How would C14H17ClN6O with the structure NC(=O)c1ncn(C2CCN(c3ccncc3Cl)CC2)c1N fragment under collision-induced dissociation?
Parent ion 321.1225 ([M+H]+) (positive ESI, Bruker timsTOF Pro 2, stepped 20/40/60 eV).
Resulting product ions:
moz <- c(304.097, 195.069, 141.022, 321.124, 139.006, 167.038, 111.996)
ab <- c(999, 562, 305, 95, 47, 41, 22)
Ion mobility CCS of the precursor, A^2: 169.4
